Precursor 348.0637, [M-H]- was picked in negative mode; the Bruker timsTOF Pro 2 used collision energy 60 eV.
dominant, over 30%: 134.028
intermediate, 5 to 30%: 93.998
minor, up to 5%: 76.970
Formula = C13H14F3N3O3S
Precursor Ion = C13H13F3N3O3S-
Groups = sulfonamide, benzene ring, trifluoromethyl
Smiles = CC(C)(NS(C)(=O)=O)c1nc(-c2cccc(C(F)(F)F)c2)no1
